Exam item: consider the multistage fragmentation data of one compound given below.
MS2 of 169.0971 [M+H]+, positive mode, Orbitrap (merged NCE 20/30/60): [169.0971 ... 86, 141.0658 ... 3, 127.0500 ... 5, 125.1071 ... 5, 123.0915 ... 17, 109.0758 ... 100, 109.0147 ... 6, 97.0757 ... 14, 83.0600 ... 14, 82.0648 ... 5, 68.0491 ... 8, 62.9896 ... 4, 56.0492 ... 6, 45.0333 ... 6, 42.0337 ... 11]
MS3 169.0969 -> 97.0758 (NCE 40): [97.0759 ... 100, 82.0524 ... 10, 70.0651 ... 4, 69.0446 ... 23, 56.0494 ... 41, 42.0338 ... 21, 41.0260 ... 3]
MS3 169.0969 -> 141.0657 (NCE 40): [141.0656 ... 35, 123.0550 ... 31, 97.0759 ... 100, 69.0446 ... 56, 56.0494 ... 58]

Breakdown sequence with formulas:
C8H13N2O2+ -(C3H4O2)-> C5H9N2+
C8H13N2O2+ -(C2H4)-> C6H9N2O2+
Q: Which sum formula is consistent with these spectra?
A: C8H12N2O2
Q: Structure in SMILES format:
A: c1nn(C)cc1C(C)CC(=O)O
Q: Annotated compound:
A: 3-(1-methyl-1H-pyrazol-4-yl)butanoic acid
